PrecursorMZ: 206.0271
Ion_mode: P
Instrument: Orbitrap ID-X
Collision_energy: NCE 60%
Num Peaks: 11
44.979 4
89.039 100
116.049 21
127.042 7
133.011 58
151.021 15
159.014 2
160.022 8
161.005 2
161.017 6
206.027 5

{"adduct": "[M+H]+", "formula": "C10H7NO2S", "smiles": "O=C(O)c1ncsc1-c1ccccc1"}
